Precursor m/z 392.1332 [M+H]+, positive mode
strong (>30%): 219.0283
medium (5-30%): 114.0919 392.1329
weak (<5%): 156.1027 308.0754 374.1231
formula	C20H22FNO4S
fragments	219.0283 C12H8FOS+; 156.1027 C8H14NO2+; 114.0919 C6H12NO+
name	3-{1-[4-(4-fluorophenyl)-5-methylthiophen-2-yl]-N-(oxan-4-yl)formamido}propanoic acid
smiles	Cc1sc(C(=O)N(CCC(=O)O)C2CCOCC2)cc1-c1ccc(F)cc1
instrument	Bruker timsTOF Pro 2
collision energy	20 eV
ccs	194.3
